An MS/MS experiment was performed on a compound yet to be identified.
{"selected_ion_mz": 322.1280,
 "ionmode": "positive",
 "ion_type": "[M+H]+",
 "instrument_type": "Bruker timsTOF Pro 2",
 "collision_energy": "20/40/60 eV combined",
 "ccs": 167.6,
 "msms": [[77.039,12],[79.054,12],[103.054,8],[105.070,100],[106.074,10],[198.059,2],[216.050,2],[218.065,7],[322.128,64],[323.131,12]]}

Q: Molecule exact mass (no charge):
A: 321.1201
Q: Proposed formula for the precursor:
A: C15H15F3N5+
Q: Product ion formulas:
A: 218.065 C7H7F3N5+; 105.070 C8H9+; 103.054 C8H7+; 79.054 C6H7+; 77.039 C6H5+
Q: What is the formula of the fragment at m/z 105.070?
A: C8H9+
Q: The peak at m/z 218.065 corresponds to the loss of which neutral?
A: C8H8
Q: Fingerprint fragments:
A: 77.039 = phenyl
Q: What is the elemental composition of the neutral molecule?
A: C15H14F3N5
Q: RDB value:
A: 10
Q: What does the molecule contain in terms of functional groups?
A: aniline nitrogen; benzene ring; imidazole; pyrimidine; trifluoromethyl
Q: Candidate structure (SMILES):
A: Cc1ccc(CN(C)c2nc(C(F)(F)F)nc3[nH]cnc23)cc1
